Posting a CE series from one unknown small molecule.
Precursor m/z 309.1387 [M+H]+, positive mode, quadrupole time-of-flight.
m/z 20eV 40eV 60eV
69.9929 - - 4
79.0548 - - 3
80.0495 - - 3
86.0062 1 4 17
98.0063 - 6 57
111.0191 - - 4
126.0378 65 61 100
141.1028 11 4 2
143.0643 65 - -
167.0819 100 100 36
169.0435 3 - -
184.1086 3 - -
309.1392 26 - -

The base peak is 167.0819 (C8H11N2O2+) when the collision energy is low and 126.0378 (C6H8NS+) when it is high.
1. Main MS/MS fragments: 167.0819 C8H11N2O2+; 143.0643 C6H11N2S+; 141.1028 C7H13N2O+; 126.0378 C6H8NS+; 98.0063 C4H4NS+; 86.0062 C3H4NS+
2. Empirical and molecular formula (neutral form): C14H20N4O2S
3. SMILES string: C(C)C(NC(=O)Nc1cc(C(C)(C)C)on1)c1nccs1
